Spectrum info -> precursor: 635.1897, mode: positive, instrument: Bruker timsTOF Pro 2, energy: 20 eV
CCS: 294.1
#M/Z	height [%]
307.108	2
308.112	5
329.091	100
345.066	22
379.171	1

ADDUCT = [2M+Na]+
NEUTRAL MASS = 306.1004
FORMULA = C18H14N2O3
FRAGMENTS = 329.091 C18H14N2NaO3+
RDBE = 13
